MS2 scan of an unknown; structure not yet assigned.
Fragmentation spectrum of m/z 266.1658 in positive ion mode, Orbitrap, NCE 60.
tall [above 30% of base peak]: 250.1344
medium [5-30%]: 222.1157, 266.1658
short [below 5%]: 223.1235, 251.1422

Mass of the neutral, [M+H]+ basis: 266.1658 - 1.0073 = 265.1585 Da
For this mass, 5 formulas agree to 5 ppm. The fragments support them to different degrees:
C17H19N3 +2.4 ppm, 100%
C7H17F2N9 +3.9 ppm, 100%
C9H23N5O2S +4.8 ppm, 88%
Coverage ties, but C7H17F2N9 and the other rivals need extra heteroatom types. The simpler C17H19N3 is right (+2.4 ppm; RDBE 10).
Breaking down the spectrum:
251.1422 C16H17N3+, loss of a methyl radical (CH3)
250.1344 C16H16N3+, loss of CH4
223.1235 C15H15N2+, loss of C2H5N
222.1157 C15H14N2+, loss of C2H6N
The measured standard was Acridine orange (C17H19N3), SMILES CN(C)c1ccc2cc3ccc(N(C)C)cc3nc2c1.
